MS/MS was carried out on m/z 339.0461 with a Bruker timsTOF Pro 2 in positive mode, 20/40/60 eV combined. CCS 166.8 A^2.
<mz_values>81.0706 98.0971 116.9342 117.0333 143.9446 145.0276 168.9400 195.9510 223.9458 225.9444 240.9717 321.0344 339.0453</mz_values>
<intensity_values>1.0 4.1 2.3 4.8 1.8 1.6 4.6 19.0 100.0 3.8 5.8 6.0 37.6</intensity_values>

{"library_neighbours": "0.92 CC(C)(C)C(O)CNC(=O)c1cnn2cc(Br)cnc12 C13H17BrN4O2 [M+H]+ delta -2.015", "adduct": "[M+H]+", "neutral_mass": "338.0378", "formula": "C13H15BrN4O2", "smiles": "CC1(C)OCCC1NC(=O)c1cnn2cc(Br)cnc12", "name": "6-bromo-N-(2,2-dimethyloxolan-3-yl)pyrazolo[1,5-a]pyrimidine-3-carboxamide"}
